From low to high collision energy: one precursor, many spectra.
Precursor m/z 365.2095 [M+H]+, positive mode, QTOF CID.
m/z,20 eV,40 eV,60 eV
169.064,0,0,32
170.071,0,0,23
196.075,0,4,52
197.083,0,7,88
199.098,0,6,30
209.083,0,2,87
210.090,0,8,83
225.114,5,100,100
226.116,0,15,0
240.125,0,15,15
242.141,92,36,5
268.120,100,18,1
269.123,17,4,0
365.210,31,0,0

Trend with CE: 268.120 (C14H14N5O+) dominant early, 225.114 (C13H13N4+) dominant late.
formula	C20H24N6O
smiles	O=C(NC1CC=CCC1)N1CCC(c2nccc(-c3cncnc3)n2)CC1
name	4-{[4,5'-bipyrimidin]-2-yl}-N-(cyclohex-3-en-1-yl)piperidine-1-carboxamide
